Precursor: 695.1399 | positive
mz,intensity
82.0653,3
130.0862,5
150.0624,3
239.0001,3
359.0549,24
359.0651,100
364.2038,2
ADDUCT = [2M+Na]+
NEUTRAL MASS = 336.0755
FORMULA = C13H15F3N2O3S
NAME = N-[(1R,5S,6R)-3-azabicyclo[3.1.0]hexan-6-yl]-4-(2,2,2-trifluoroethoxy)benzene-1-sulfonamide
SMILES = O=S(=O)(NC1C2CNCC21)c1ccc(OCC(F)(F)F)cc1
INSTRUMENT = Bruker timsTOF Pro 2
COLLISION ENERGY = 20/40/60 eV combined
CCS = 265.7
